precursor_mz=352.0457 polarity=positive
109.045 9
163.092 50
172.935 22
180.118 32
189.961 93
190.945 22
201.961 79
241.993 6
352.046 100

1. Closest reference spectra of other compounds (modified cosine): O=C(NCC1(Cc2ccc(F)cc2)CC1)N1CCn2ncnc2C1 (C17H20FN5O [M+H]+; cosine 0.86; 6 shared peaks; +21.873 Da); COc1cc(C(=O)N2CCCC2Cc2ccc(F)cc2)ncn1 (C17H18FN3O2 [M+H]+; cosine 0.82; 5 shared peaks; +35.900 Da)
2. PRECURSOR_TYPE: [M+H]+
3. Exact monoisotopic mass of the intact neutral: 351.0383
4. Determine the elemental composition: C15H15BrFN3O
5. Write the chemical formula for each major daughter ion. 241.993 C8H9BrN3O+, 201.961 C5H5BrN3O+, 189.961 C4H5BrN3O+, 180.118 C11H15FN+, 172.935 C4H2BrN2O+, 163.092 C11H12F+, 109.045 C7H6F+
6. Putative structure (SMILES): O=C(c1[nH]ncc1Br)N1CCCC1Cc1cccc(F)c1
7. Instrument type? Orbitrap ID-X
8. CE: NCE 20%
